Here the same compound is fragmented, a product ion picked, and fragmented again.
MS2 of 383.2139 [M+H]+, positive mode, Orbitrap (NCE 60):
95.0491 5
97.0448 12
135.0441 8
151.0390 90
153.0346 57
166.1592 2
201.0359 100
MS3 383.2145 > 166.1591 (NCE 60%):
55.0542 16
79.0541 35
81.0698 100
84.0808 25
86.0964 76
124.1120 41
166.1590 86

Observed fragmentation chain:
C20H29F2N2O3+ -(C9H9F2NO3)-> C11H20N+
FORMULA: C20H28F2N2O3
SMILES: FC(F)Oc1cc2c(cc1CNC1CCC(N3CCCCC3)CC1)OCO2
